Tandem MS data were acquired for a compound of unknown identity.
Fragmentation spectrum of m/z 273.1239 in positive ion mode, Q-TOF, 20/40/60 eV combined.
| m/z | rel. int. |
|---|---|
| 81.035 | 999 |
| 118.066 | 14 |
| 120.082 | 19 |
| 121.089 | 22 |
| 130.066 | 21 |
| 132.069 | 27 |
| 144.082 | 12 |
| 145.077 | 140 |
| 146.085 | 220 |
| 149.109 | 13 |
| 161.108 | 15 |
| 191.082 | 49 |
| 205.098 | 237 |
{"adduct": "[M+H]+", "formula": "C15H16N2O3", "smiles": "Cc1ccc(NCc2ccco2)cc1N1CCOC1=O"}
